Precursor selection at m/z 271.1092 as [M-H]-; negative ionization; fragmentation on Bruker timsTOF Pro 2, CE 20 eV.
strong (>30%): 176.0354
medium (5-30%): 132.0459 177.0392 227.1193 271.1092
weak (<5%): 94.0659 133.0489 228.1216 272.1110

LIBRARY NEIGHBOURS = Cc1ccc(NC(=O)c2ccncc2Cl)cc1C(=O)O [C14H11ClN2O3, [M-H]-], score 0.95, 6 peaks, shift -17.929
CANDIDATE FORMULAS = C15H16N2O3 (+1.4 ppm), C13H18F2N2S (+2.2 ppm), C12H17FN2O4 (-2.8 ppm), C13H21O4P (-4.7 ppm), C7H21ClN6OS (-7.8 ppm); 27 CHNOPSFCl formulas within 10 ppm
FORMULA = C15H16N2O3
PRECURSOR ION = C15H15N2O3-
FRAGMENTS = 227.1193 C14H15N2O-; 176.0354 C9H6NO3-; 132.0459 C8H6NO-; 94.0659 C6H8N-
NEUTRAL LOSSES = CO2 (carbon dioxide) to 227.1193
SMILES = Cc1ccc(NC(=O)C2(C#N)CCCC2)cc1C(=O)O
NAME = 5-(1-cyanocyclopentaneamido)-2-methylbenzoic acid
